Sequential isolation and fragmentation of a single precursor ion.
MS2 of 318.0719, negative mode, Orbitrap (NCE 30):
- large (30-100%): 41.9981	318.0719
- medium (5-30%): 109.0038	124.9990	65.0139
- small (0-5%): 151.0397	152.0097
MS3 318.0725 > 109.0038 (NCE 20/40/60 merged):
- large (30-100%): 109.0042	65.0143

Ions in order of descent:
C14H12N3O6- -(C10H11NO4)-> C4HN2O2-
Adduct: [M-H]-
Formula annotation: C14H13N3O6
Translate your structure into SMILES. c1(OC)ccc(C=Cc2[nH]c(=O)[nH]c(=O)c2[N+](=O)[O-])cc1OC
Name: S.pombe lumazine synthase-IN-1
